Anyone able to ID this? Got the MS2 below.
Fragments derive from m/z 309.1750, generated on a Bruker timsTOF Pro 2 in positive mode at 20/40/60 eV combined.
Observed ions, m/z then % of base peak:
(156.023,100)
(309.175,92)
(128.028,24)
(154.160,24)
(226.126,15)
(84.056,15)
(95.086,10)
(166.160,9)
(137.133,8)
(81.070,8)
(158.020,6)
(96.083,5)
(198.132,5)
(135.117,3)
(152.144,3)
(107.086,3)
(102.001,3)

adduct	[M+H]+
formula	C15H24N4OS
smiles	Cn1cnnc1SCC(=O)N1CC2(C)CC1CC(C)(C)C2
name	2-[(4-methyl-4H-1,2,4-triazol-3-yl)sulfanyl]-1-{1,3,3-trimethyl-6-azabicyclo[3.2.1]octan-6-yl}ethan-1-one
